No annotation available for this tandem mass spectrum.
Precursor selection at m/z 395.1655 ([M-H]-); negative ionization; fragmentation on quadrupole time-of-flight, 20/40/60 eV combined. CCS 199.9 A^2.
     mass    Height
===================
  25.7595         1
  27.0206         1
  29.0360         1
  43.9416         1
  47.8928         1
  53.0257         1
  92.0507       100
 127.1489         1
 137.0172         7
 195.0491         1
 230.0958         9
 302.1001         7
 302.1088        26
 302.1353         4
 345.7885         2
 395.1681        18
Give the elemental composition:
C20H24N6OS
Annotation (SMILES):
Cn1cc(-c2csc(CN3CCC(NC(=O)Nc4ccccc4)CC3)n2)cn1
